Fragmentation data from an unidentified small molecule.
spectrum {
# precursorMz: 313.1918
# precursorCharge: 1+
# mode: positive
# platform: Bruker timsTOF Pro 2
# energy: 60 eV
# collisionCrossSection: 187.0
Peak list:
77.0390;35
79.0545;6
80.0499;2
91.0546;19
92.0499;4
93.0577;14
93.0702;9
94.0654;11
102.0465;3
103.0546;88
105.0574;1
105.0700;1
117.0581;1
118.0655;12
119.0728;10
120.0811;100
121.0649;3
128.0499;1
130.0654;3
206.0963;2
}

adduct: [M+H]+
formula: C19H24N2O2
smiles: CN(C)CCc1ccc(NC(=O)C(CO)c2ccccc2)cc1
